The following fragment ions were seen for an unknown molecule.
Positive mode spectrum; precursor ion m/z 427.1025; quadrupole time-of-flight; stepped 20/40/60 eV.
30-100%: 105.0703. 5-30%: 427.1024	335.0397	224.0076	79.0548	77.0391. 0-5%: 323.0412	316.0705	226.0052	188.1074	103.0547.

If [M+H]+ is correct, the neutral compound is 427.1025 - 1.0073 = 426.0952 Da.
The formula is C22H23BrN2O2 (+2.2 ppm, RDBE 12).
Annotated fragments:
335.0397 C15H16BrN2O2+, loss of C7H8
224.0076 C10H11BrN+, loss of C12H13NO2
188.1074 C12H14NO+, loss of C10H10BrNO
105.0703 C8H9+, loss of C14H15BrN2O2
103.0547 C8H7+, loss of C14H17BrN2O2
79.0548 C6H7+, loss of C16H17BrN2O2
77.0391 C6H5+, loss of C16H19BrN2O2; phenyl
Structural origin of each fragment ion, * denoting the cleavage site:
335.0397 *CN1C(=O)CCC1C(=O)Nc1cc2c(cc1Br)CCC2
188.1074 *C1CCC(=O)N1Cc1ccc(C)cc1
105.0703 *Cc1ccc(C)cc1
103.0547 *Cc1ccc(C)cc1
Result: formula C22H23BrN2O2, SMILES Cc1ccc(CN2C(=O)CCC2C(=O)Nc2cc3c(cc2Br)CCC3)cc1
Configuration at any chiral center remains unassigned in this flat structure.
